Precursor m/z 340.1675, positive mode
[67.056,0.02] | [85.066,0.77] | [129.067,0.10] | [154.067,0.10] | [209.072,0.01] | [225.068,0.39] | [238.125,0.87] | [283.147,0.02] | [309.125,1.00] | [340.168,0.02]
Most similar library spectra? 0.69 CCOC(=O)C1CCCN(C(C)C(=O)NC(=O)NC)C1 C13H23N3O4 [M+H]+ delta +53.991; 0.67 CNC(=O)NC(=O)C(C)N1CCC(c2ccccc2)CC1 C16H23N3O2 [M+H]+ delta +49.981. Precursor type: [M+H]+. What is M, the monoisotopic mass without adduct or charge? 339.1594. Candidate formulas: C16H22FN3O4 (+2.3 ppm), C14H24F3N3OS (+3.0 ppm), C19H21N3O3 (+5.7 ppm), C9H19F2N9O3 (+6.9 ppm), C7H21F4N9S (+7.5 ppm); 45 CHNOPSFCl formulas within 10 ppm. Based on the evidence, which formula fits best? C16H22FN3O4. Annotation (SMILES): O=C(NC)NC(=O)C(C)Nc1cc(F)ccc1OCC1CCCO1. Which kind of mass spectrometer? Bruker timsTOF Pro 2. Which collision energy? 20 eV. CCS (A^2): 177.5.
